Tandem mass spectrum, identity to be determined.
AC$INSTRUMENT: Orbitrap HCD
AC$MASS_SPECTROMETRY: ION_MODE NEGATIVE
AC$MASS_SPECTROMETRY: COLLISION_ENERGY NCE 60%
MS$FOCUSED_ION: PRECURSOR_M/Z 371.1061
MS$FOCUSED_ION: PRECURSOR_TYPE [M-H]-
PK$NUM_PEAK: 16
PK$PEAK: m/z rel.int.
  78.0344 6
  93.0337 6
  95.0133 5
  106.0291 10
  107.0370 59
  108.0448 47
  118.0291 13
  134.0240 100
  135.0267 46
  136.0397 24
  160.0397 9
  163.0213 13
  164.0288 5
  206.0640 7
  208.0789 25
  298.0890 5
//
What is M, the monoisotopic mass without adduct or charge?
372.1144
What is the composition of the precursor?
C19H19N2O4S-
What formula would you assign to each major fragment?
208.0789 C11H14NOS-; 163.0213 C9H7OS-; 136.0397 C7H6NO2-; 135.0267 C8H7S-; 134.0240 C7H4NO2-; 118.0291 C7H4NO-; 108.0448 C6H6NO-; 107.0370 C6H5NO-
Ion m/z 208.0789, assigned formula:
C11H14NOS-
Which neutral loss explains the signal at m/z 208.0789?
C8H5NO3
Chemical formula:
C19H20N2O4S
double_bond_equivalents:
11
List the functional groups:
amide; benzene ring; thiophene
Canonical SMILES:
CN(C)C(=O)c1cc2c(s1)CCC(C(=O)Nc1ccc3c(c1)OCO3)C2
Chemical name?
N5-(2H-1,3-BENZODIOXOL-5-YL)-N2,N2-DIMETHYL-4,5,6,7-TETRAHYDRO-1-BENZOTHIOPHENE-2,5-DICARBOXAMIDE
